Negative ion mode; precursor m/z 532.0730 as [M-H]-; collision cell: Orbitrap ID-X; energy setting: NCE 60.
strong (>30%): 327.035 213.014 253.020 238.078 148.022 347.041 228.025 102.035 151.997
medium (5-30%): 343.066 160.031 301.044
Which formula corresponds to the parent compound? C23H15F8N3OS. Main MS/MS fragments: 228.025 C8H4F6N-; 213.014 C8H3F6-; 148.022 C8H6NS-. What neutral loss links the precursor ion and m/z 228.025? C15H10F2N2OS. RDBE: 14.
